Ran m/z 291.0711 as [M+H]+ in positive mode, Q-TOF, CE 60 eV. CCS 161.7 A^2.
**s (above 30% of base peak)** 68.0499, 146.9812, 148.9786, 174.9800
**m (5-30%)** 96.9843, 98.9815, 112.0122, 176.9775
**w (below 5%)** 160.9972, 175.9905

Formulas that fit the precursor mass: C12H13ClF2N2O2 (+1.6 ppm), C15H15ClN2S (-2.1 ppm), C10H12F2N4O2S (-3.7 ppm), C15H14O4S (+8.8 ppm); 49 CHNOPSFCl formulas within 10 ppm. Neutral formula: C12H13ClF2N2O2. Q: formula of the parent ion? C12H14ClF2N2O2+. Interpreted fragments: 146.9812 C6H2ClF2+; 112.0122 C6H2F2+; 68.0499 C4H6N+. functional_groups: amide, methoxy, secondary amine, benzene ring, pyrrolidine, aryl fluoride, aryl chloride. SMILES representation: COC1CNCC1NC(=O)c1cc(F)c(F)cc1Cl. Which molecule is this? 2-chloro-4,5-difluoro-N-(4-methoxypyrrolidin-3-yl)benzamide.
